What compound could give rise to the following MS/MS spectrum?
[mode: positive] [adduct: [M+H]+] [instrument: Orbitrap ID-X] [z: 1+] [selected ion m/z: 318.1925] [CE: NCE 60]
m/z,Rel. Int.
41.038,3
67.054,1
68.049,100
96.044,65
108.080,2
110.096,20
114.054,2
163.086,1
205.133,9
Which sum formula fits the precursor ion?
C16H24N5O2+
For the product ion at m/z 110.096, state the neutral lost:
C9H12N4O2
Candidate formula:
C16H23N5O2
Structure, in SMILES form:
c1(COC)cn(C2CC3CCC(C2)N3Cc2coc(C)n2)nn1
